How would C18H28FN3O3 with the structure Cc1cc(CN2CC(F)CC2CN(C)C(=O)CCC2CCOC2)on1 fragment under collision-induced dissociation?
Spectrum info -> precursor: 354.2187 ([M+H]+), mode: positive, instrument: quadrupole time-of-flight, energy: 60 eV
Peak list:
68.050 (11), 79.055 (7), 80.050 (7), 81.071 (6), 83.050 (31), 94.066 (17), 96.045 (100), 96.081 (8), 102.072 (7), 108.081 (5), 114.072 (26), 197.109 (8)
